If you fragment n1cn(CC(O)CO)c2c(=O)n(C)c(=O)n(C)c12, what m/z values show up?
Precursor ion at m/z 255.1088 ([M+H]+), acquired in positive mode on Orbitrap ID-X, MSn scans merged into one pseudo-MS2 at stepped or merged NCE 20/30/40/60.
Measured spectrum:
[42.0339, 23]
[69.0447, 20]
[96.0556, 14]
[124.0505, 56]
[142.0611, 2]
[181.0722, 100] (C7H9N4O2+)
[255.1091, 14] (C10H15N4O4+)
